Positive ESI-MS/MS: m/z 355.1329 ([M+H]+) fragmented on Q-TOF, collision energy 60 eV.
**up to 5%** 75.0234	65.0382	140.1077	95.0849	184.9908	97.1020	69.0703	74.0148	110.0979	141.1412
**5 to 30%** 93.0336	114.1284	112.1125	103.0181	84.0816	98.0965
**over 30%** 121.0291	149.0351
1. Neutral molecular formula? C16H22N2O5S
2. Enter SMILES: CC1CCCCN(C(=O)CNS(=O)(=O)c2ccc(C(=O)O)cc2)C1
3. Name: 4-{[2-(3-methylazepan-1-yl)-2-oxoethyl]sulfamoyl}benzoic acid
